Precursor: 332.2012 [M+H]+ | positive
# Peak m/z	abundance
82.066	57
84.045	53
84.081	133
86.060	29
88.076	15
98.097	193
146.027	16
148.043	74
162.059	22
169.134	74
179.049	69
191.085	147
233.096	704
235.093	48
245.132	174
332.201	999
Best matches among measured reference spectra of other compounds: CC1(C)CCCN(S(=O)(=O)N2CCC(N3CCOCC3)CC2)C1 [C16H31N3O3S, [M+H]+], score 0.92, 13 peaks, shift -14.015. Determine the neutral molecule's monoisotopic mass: 331.1930. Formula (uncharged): C15H29N3O3S. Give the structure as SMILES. CC1CCN(S(=O)(=O)N2CCC(N3CCOCC3)CC2)CC1. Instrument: Bruker timsTOF Pro 2. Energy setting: 20/40/60 eV combined. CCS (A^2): 174.4.
